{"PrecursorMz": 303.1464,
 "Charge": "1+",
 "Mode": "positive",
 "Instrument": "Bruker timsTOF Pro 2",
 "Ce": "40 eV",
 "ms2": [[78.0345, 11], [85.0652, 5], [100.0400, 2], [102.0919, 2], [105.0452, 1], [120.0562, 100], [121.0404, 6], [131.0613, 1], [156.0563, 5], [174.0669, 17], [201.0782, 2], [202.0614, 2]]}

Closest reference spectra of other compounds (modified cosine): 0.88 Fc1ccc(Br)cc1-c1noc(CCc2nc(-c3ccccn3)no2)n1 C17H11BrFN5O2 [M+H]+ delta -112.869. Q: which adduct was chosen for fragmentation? [M+H]+. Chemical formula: C15H18N4O3. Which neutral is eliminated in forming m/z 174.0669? C6H11NO2. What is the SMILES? n1c(-c2ccccn2)noc1CCC(=O)NCC1CCCO1.
